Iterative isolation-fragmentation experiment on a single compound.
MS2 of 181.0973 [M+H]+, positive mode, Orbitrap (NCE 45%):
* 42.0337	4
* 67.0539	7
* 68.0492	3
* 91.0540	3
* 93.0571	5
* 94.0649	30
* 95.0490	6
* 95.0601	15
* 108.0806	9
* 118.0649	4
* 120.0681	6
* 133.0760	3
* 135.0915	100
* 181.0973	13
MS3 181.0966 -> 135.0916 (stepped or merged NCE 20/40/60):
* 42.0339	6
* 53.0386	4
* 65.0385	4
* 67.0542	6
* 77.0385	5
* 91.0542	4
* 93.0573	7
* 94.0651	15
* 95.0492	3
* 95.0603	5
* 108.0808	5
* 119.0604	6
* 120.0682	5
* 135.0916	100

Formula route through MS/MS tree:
C9H13N2O2+ -(CH2O2)-> C8H11N2+
1. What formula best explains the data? C9H12N2O2
2. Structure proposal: Cn1ncc2c1CC(C(=O)O)CC2
